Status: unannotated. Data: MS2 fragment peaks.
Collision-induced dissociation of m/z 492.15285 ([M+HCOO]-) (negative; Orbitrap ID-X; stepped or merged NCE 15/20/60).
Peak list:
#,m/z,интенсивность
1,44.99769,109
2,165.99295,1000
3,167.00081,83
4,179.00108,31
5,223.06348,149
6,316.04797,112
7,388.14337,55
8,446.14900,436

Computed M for [M+HCOO]-: 492.15285 - 44.9982 = 447.1546
For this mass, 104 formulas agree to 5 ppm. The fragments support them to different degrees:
C22H27FN3O2PS +0.2 ppm, 78%
C23H27ClFN3OS -0.2 ppm, 78%
C20H30FNO5S2 -0.7 ppm, 78%
C21H23F2N5O2S +1.3 ppm, 78%
C22H26ClN3O5 -3.2 ppm, 100%
Taking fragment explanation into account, C22H26ClN3O5 ranks highest (-3.2 ppm; RDBE 11).
Which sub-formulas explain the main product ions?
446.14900 C22H25ClN3O5-, loss of formic acid from the adduct (CH2O2)
388.14337 C20H23ClN3O3-, loss of C3H4O4
223.06348 C11H12ClN2O-, loss of C12H15NO6
167.00081 C7H4ClN2O-, loss of C16H23NO6
165.99295 C7H3ClN2O-, loss of C16H24NO6
Spectrum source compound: COc1cc(NC(=O)Cn2c3ccc(Cl)cc3c(=O)n2C(C)(C)C)cc(OC)c1OC, C22H26ClN3O5.
